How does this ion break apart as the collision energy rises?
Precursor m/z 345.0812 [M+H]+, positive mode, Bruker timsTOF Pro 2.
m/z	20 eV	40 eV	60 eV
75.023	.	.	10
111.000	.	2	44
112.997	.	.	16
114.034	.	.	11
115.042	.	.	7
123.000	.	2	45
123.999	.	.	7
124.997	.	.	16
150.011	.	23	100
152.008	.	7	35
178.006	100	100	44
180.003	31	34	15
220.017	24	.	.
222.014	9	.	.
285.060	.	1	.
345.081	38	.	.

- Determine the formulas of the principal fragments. 220.017 C11H7ClNO2+; 150.011 C8H5ClN+; 111.000 C6H4Cl+
- Identify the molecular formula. C18H14ClFN2O2
- SMILES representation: Cc1ccc(F)c(NC(=O)c2c(-c3ccccc3Cl)noc2C)c1
